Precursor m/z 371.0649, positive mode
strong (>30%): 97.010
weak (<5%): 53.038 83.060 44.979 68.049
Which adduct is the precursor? [M+H]+. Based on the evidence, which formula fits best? C16H19ClN2O2S2. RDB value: 8. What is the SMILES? Cc1ccc(Cl)cc1S(=O)(=O)NC1CCN(Cc2ccsc2)C1. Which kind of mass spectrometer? Orbitrap ID-X. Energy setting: NCE 60.
